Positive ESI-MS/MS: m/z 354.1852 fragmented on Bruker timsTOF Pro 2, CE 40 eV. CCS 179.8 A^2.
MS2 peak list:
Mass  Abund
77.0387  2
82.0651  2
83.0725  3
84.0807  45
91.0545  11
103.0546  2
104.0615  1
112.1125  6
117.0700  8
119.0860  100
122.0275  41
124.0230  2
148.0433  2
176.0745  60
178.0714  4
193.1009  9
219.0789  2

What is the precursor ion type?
[M+H]+
Which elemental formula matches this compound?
C17H27N3O3S
Assigned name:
3-[1-(ethanesulfonyl)piperidin-4-yl]-1-[1-(2-methylphenyl)ethyl]urea
Putative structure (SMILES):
CCS(=O)(=O)N1CCC(NC(=O)NC(C)c2ccccc2C)CC1
